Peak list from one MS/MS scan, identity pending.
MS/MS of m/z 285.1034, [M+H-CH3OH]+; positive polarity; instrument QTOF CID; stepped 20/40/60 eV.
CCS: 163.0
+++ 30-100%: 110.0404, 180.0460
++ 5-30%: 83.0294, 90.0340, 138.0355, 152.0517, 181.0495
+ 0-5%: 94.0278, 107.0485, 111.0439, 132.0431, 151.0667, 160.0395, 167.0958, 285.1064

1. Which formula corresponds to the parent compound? C17H17FN2O3
2. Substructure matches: amide, methoxy, benzene ring, aryl fluoride
3. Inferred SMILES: COCc1ccc(NC(=O)c2ccc(F)c(NC(C)=O)c2)cc1
